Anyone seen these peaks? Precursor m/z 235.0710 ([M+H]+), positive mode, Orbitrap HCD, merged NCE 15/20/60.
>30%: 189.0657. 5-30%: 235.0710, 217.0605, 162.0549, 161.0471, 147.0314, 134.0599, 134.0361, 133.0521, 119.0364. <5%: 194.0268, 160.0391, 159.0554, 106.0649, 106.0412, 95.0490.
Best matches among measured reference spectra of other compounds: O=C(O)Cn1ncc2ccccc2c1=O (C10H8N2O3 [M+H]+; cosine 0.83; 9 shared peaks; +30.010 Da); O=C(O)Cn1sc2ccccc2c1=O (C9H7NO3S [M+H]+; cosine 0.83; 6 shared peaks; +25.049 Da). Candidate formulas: C8H14ClF3O2 (+1.2 ppm), C11H10N2O4 (-1.4 ppm), C12H11FN2S (+4.4 ppm); 8 CHNOPSFCl formulas within 5 ppm. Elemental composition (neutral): C11H10N2O4. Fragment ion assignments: 217.0605 C11H9N2O3+; 189.0657 C10H9N2O2+. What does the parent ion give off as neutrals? H2O (water) to 217.0605; CH2O2 (formic acid (or H2O + CO)) to 189.0657. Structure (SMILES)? COc1ccc2cnn(CC(=O)O)c(=O)c2c1.
